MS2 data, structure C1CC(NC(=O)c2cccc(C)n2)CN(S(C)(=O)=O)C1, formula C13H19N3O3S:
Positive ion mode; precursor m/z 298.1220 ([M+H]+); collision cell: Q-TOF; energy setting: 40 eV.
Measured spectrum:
65.0384	3	C5H5+
82.0653	5	C5H8N+
83.0730	12	C5H9N+
84.0809	100	C5H10N+
85.0649	2
92.0497	75	C6H6N+
108.0116	22	C2H6NO2S+
119.0607	9	C7H7N2+
120.0448	8	C7H6NO+
162.0589	47	C6H12NO2S+
164.0558	3
Collision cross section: 164.7
